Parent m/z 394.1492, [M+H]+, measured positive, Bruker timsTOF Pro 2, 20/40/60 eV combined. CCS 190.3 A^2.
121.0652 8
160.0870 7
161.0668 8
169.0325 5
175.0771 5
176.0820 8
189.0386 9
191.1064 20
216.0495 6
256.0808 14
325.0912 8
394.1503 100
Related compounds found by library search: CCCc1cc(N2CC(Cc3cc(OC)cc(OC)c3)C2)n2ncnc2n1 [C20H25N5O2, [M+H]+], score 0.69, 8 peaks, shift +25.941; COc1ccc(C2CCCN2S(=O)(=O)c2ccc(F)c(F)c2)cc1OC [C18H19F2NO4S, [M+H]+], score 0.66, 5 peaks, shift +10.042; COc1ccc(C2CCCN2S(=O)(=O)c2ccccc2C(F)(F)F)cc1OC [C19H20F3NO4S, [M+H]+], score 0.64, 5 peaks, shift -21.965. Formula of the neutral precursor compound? C18H18F3N5O2. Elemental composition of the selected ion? C18H19F3N5O2+. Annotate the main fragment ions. 256.0808 C10H9F3N5+; 216.0495 C7H5F3N5+; 191.1064 C12H15O2+; 189.0386 C6H4F3N4+; 121.0652 C8H9O+. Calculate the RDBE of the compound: 11. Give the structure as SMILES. COc1ccc(C2CCCN2c2ccc3nnc(C(F)(F)F)n3n2)c(OC)c1.
